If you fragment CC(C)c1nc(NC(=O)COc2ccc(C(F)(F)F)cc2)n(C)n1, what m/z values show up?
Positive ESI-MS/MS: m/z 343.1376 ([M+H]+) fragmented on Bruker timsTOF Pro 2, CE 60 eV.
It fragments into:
strong (>30%): 97.076 125.083 [C5H9N4+] 137.083 138.090 139.098 [C6H11N4+] 141.113 [C6H13N4+] 145.027 [C7H4F3+] 153.114 167.094
medium (5-30%): 70.065 83.060 111.067 [C4H7N4+] 112.087 [C5H10N3+] 126.090 127.036 [C7H5F2+] 151.062 [C6H7N4O+] 152.070 [C8H10NO2+] 173.032
weak (<5%): 95.030 99.067 [C3H7N4+]
CCS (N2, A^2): 182.8
